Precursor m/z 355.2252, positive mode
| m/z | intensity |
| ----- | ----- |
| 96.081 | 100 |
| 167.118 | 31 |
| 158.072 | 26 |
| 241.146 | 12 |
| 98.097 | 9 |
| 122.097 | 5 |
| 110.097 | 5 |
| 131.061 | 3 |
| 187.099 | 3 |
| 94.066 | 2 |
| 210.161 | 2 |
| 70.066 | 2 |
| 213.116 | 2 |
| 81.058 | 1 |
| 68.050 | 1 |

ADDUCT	[M+H]+
FORMULA	C19H26N6O
DIAGNOSTIC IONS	70.066 = pyrrolinium (proline/pyrrolidine immonium)
RDBE	10
SMILES	c1cccc(-n2ncnc2CN2CCC(N3CCCC3C(N)=O)CC2)c1
INSTRUMENT	Bruker timsTOF Pro 2
COLLISION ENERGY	40 eV
CCS	183.9
